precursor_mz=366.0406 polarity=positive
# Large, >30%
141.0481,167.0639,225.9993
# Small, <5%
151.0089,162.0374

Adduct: [M+H]+
Formula: C15H15N3O2S3
Precursor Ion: C15H16N3O2S3+
Smiles: Cc1cc(C)nc(SCCS(=O)(=O)c2nc3ccccc3s2)n1
Instrument: Orbitrap ID-X
Collision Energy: 30% (normalized)
